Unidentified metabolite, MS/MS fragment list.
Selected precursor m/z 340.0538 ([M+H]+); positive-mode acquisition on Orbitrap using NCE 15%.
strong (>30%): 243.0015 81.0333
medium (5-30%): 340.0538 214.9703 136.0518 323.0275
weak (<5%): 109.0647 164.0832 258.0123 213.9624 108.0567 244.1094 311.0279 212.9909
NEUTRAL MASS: 339.0470
PRECURSOR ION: C15H19BrNO3+
FRAGMENTS: 323.0275 C15H16BrO3+, 243.0015 C10H12BrO2+, 214.9703 C8H8BrO2+, 81.0333 C5H5O+
NEUTRAL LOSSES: H3N (ammonia) to 323.0275
FORMULA: C15H18BrNO3
RDBE: 7
GROUPS: methoxy; secondary amine; benzene ring; furan; aryl bromide
SMILES: CCOc1c(CNCc2ccco2)cc(Br)cc1OC
